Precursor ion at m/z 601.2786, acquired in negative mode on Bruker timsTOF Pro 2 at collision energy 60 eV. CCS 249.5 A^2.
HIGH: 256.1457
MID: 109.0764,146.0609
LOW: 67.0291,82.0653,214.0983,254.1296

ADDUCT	[2M-H]-
FORMULA	C16H19N3O3
RDBE	9
SMILES	CCCn1nccc1C(=O)Nc1cccc(C(C)C(=O)O)c1
